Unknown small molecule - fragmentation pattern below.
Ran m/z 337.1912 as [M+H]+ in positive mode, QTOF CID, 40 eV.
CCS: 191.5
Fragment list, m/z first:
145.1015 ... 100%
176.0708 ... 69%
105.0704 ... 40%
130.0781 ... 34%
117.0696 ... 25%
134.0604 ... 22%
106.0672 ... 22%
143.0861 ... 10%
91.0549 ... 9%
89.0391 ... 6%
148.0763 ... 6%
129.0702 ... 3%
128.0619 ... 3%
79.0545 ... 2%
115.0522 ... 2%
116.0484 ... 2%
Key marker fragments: 91.0549 = benzyl/tropylium. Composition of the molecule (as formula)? C21H24N2O2. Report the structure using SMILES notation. CC(=O)NCc1ccc(C(=O)NC(c2ccc(C)cc2)C2CC2)cc1.
